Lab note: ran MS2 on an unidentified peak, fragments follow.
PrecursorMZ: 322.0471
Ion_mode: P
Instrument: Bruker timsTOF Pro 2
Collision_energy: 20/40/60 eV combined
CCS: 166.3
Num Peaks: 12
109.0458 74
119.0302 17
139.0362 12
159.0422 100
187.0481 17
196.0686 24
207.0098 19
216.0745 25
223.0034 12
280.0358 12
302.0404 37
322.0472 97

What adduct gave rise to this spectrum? [M+H]+
Formula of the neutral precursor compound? C11H10F3N3O3S
Predicted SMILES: Cc1nc(NS(=O)(=O)c2ccc(C)c(C(F)(F)F)c2)no1
